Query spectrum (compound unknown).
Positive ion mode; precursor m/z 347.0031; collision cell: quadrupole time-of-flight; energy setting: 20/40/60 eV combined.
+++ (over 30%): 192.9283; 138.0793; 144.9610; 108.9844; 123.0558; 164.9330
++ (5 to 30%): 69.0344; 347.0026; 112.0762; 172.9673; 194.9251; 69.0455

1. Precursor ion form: [M+H]+
2. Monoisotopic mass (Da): 345.9946
3. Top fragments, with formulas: 192.9283 C6H3Cl2OS+; 164.9330 C5H3Cl2S+; 144.9610 C6H3Cl2+; 138.0793 C7H10N2O+; 123.0558 C6H7N2O+; 108.9844 C6H2Cl+; 69.0455 C3H5N2+
4. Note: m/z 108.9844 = C6H2Cl+
5. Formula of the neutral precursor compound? C13H12Cl2N2O3S
6. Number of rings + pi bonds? 8
7. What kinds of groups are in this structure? aniline nitrogen, sulfonamide, benzene ring, aryl chloride
8. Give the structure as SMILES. Cc1noc(C2CC2)c1NS(=O)(=O)c1cccc(Cl)c1Cl
